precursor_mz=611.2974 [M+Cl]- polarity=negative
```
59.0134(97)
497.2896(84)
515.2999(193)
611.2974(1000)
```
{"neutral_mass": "576.3298", "formula": "C32H48O9", "precursor_ion": "C32H48ClO9-", "class": "Steroids and steroid derivatives / Steroid lactones", "smiles": "COC1CC(OC2CCC3(C)C(CCC4C3CCC3(C)C(C5=CC(=O)OC5)C(OC(C)=O)CC43O)C2)OC(C)C1O", "name": "Oleandrin", "main_family": "Apocynaceae", "instrument": "Orbitrap ID-X", "collision_energy": "NCE 15/20/60 merged"}
